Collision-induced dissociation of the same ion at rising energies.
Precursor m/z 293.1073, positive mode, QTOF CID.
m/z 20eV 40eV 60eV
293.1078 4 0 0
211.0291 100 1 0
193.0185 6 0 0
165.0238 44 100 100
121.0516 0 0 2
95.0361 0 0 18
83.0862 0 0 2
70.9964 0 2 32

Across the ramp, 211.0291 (C7H7N4O2S+) is the base peak at the low end and 165.0238 (C6H5N4S+) at the high end.
Which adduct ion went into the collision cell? [M+H]+
Which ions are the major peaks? 211.0291 C7H7N4O2S+, 165.0238 C6H5N4S+
Which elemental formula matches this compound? C13H16N4O2S
SMILES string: O=C(Cc1csc(-c2nnc[nH]2)n1)OC1CCCCC1
